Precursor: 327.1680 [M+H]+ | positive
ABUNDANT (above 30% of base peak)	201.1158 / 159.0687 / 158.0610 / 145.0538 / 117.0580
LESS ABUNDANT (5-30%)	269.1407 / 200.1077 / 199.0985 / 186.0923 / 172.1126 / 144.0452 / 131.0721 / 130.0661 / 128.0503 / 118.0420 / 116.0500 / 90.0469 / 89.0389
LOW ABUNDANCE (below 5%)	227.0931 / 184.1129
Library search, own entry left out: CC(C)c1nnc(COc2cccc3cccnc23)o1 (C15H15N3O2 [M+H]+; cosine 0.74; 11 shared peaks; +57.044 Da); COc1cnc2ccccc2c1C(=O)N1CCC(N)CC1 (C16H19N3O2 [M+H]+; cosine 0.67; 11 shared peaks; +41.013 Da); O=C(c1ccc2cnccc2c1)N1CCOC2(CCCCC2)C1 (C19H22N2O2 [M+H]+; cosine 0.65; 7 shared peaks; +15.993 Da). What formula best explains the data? C15H18N8O. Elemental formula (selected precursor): C15H19N8O+. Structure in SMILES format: CC(C)CN(Cc1nnn[nH]1)C(=O)c1ccc(-n2ccnn2)cc1. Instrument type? Bruker timsTOF Pro 2. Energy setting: 40 eV. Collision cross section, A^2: 189.7.
